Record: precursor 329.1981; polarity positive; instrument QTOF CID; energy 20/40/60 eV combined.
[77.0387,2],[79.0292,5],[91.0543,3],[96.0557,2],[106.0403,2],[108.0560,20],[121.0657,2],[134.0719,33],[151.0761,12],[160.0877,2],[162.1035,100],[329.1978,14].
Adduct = [M+H]+
Candidate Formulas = C11H24N10S (+0.6 ppm), C9H26FN8O2P (+2.4 ppm), C18H24N4O2 (+2.7 ppm), C15H30F2O3S (+7.5 ppm), C11H29FN6S2 (+8.9 ppm); 29 CHNOPSFCl formulas within 10 ppm
Formula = C18H24N4O2
Diagnostic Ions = 91.0543 = benzyl/tropylium, 77.0387 = phenyl
Smiles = COc1cc(CNC2CCCN(c3ncccn3)C2)cc(OC)c1
